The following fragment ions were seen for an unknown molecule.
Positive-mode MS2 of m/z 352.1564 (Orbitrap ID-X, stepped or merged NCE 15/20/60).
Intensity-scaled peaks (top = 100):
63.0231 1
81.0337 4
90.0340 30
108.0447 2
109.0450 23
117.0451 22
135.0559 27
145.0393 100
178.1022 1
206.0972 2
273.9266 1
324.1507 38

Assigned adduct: [M+H]+. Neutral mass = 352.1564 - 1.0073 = 351.1491 Da.
Elemental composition C19H18FN5O (-1.2 ppm, RDBE 13), picked from 26 formulas within 5 ppm.
Subformula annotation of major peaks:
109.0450 C7H6F+, loss of C12H13N5O; fluorobenzyl
90.0340 C6H4N+, loss of C13H15FN4O
81.0337 C5H5O+, loss of C14H14FN5
The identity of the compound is O=C(c1cccc(-n2cnnn2)c1)N1CCCC1Cc1ccc(F)cc1, formula C19H18FN5O.
